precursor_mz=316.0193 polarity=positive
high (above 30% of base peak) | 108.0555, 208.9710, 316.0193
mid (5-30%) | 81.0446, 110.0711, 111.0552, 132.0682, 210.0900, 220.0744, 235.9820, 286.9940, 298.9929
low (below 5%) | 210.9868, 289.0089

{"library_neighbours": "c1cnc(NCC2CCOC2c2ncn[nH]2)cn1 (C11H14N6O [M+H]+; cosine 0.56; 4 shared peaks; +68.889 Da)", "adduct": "[M+H]+", "neutral_mass": "315.0120", "formula": "C13H10BrN5", "precursor_ion": "C13H11BrN5+", "rdbe": "11", "smiles": "Brc1ccc2ncnc(NCc3ncccn3)c2c1", "name": "6-bromo-N-[(pyrimidin-2-yl)methyl]quinazolin-4-amine", "instrument": "Orbitrap ID-X", "collision_energy": "45% (normalized)"}
